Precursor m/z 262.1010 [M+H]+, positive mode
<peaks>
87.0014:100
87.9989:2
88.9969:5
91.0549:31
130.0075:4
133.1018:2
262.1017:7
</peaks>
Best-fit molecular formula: C13H15N3OS. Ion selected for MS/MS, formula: C13H16N3OS+. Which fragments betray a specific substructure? 91.0549 = benzyl/tropylium. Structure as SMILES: CCCC(NC(=O)c1cnns1)c1ccccc1. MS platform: Bruker timsTOF Pro 2. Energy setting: stepped 20/40/60 eV. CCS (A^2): 165.2.
